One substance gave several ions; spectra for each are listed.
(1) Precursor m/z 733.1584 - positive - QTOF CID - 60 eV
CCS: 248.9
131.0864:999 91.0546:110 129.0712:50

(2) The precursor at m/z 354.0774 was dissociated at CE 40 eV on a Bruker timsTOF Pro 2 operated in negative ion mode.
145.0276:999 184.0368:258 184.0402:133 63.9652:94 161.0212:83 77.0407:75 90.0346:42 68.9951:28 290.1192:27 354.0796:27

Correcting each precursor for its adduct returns 355.0846 from 733.1584 as [2M+Na]+; 355.0847 from 354.0774 as [M-H]-.
{"formula": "C17H16F3NO2S", "fragments": "from the [2M+Na]+ precursor, 91.0546 C7H7+", "smiles": "O=S(=O)(NC(c1ccccc1)C1CC1)c1ccccc1C(F)(F)F"}
